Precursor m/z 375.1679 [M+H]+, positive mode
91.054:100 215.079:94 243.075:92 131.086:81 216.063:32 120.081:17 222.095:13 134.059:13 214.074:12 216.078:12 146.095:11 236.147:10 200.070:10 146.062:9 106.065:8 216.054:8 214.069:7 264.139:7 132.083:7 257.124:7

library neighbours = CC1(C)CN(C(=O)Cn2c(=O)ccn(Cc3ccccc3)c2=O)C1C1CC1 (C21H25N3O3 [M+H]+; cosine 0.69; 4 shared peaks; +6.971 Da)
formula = C21H21F3N2O
fragments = 243.075 C11H10F3N2O+, 215.079 C10H10F3N2+, 131.086 C10H11+, 120.081 C8H10N+, 91.054 C7H7+
smiles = C1CC1C(C(=O)Nc1cccc2c1CN(CC(F)(F)F)C2)c1ccccc1
instrument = Bruker timsTOF Pro 2
collision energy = 40 eV
ccs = 189.8
